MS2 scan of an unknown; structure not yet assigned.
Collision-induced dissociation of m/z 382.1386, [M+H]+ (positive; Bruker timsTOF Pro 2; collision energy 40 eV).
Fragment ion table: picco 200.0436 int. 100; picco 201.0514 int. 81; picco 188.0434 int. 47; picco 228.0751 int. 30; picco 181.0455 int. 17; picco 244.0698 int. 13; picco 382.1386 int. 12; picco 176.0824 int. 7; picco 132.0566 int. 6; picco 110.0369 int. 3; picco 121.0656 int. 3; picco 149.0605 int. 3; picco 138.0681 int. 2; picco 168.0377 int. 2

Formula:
C18H18F3N3O3
What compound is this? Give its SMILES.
CCOc1ccc(OCC(O)Cn2nc(C(F)(F)F)c3cnccc32)cc1
